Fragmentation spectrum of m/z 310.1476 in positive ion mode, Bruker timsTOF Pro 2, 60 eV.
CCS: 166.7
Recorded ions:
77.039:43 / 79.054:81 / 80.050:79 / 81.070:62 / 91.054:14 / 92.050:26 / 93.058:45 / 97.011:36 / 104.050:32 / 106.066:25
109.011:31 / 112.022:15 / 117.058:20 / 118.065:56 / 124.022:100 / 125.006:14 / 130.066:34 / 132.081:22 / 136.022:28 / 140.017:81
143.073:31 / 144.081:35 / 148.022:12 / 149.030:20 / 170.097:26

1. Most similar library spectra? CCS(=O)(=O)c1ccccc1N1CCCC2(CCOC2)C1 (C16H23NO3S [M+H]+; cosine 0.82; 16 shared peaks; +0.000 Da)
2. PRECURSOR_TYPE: [M+H]+
3. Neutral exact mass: 309.1399
4. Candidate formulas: C14H17F2N5O (+0.7 ppm), C9H23N7OS2 (-0.7 ppm), C16H23NO3S (+1.5 ppm), C13H25Cl2N3O (+9.2 ppm); 26 CHNOPSFCl formulas within 10 ppm
5. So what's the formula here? C16H23NO3S
6. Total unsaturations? 6
7. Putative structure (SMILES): CCS(=O)(=O)c1ccccc1N1CCOC2(CCCC2)C1
